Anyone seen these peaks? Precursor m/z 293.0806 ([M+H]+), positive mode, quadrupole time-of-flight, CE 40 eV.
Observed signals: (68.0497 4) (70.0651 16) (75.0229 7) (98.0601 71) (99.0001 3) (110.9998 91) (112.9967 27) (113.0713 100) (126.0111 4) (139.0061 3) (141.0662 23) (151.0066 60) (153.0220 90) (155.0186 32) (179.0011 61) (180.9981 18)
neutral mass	292.0727
precursor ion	C13H14ClN4O2+
fragments	179.0011 C8H4ClN2O+, 153.0220 C7H6ClN2+, 151.0066 C7H4ClN2+, 113.0713 C5H9N2O+, 110.9998 C6H4Cl+, 98.0601 C5H8NO+, 75.0229 C6H3+, 70.0651 C4H8N+
diagnostic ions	70.0651 = pyrrolinium (proline/pyrrolidine immonium)
formula	C13H13ClN4O2
rdbe	9
groups	lactam, aniline nitrogen, benzene ring, aryl chloride
smiles	CN1CCC(Nc2nc(-c3ccc(Cl)cc3)no2)C1=O
